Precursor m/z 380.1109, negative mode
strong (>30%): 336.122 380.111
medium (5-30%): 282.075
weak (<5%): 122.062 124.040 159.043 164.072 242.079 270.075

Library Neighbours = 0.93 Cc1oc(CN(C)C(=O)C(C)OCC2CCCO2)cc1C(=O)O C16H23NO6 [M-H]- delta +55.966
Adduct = [M-H]-
Formula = C19H18F3NO4
Smiles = Cc1oc(CN(C)C(=O)C2CC2c2ccccc2C(F)(F)F)cc1C(=O)O
Instrument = Bruker timsTOF Pro 2
Collision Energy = 20 eV
Ccs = 196.1
